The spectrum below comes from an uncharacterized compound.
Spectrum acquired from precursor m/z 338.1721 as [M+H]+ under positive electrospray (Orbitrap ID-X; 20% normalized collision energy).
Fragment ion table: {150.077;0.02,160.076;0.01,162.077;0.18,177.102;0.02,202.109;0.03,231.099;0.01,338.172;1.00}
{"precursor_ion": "C17H20N7O+", "formula": "C17H19N7O", "rdbe": "12", "smiles": "C(C1CN(c2ccc3nnc(C)n3n2)C1)n1nc2c(cc1=O)CCC2"}
